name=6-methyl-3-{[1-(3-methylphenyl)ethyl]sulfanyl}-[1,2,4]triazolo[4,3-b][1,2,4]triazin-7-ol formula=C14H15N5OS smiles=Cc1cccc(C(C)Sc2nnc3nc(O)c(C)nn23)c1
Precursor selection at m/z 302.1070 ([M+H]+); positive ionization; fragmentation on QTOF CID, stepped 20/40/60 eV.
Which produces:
85.0272 9
91.0547 17 C7H7+
103.0547 4 C8H7+
104.0610 3 C8H8+
115.0540 2
117.0699 5 C9H9+
119.0856 39 C9H11+
126.0542 21
143.0027 15
184.0288 100 C5H6N5OS+
186.0245 5
